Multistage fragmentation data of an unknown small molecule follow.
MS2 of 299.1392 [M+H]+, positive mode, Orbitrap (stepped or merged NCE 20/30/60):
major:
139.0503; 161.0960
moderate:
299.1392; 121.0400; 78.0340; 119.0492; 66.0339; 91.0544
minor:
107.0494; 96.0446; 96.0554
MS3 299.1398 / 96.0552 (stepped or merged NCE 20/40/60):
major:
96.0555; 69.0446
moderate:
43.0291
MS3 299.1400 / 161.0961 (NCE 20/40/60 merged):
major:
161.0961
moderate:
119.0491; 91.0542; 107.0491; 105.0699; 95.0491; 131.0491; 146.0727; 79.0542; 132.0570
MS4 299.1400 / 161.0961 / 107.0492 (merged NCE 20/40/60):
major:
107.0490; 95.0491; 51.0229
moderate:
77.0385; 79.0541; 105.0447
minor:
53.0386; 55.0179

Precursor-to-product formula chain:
C17H19N2O3+, minus C6H6N2O2 gives C11H13O+, minus C4H6 gives C7H7O+
Suggest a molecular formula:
C17H18N2O3
Write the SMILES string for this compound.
CC1(C)CC(NC(=O)c2cc[nH]c(=O)c2)c2ccccc2O1
